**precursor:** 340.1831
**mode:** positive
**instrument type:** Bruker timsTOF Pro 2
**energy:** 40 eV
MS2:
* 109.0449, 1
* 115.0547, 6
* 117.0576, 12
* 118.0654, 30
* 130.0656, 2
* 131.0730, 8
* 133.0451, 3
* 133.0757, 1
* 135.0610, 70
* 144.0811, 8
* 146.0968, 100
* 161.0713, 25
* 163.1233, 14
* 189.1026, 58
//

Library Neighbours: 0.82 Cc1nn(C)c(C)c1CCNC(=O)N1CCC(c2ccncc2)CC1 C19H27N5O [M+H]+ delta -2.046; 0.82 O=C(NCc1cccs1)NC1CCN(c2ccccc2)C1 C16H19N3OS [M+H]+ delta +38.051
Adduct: [M+H]+
Candidate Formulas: C17H23F2N3O2 (0.0 ppm), C20H22FN3O (+3.3 ppm), C15H25N5O2S (+8.6 ppm); 31 CHNOPSFCl formulas within 10 ppm
Formula: C20H22FN3O
Precursor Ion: C20H23FN3O+
Smiles: c1ccnc(C2(CNC(=O)NC3CCc4cc(F)ccc43)CCC2)c1
